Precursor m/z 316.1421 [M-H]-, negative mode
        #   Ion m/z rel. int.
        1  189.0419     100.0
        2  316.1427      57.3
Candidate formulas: C9H25Cl2N7O (-1.2 ppm), C15H19N5O3 (+1.9 ppm), C13H16FN9 (-6.0 ppm), C13H18F3N5O (+9.6 ppm); 31 CHNOPSFCl formulas within 10 ppm
Molecular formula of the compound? C15H19N5O3
Peak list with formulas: 189.0419 C8H5N4O2-
Structure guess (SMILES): O=C(NCc1nc(-c2ccco2)n[nH]1)N1C2CCC1CC(O)C2
MS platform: Bruker timsTOF Pro 2
CE: 20 eV
CCS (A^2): 182.0
